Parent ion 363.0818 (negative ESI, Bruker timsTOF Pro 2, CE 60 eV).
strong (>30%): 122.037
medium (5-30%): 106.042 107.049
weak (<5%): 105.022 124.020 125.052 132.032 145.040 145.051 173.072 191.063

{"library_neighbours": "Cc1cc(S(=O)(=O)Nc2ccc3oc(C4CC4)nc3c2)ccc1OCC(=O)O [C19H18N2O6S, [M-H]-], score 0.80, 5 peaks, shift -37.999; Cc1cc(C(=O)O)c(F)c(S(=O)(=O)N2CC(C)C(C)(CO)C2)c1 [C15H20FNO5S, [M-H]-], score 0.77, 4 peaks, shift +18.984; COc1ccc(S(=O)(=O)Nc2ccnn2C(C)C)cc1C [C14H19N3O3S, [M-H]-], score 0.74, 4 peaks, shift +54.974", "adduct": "[M-H]-", "formula": "C17H17FN2O4S", "smiles": "Oc1ccc(C)cc1S(=O)(=O)Nc1ccc(F)c(NC(=O)C2CC2)c1"}
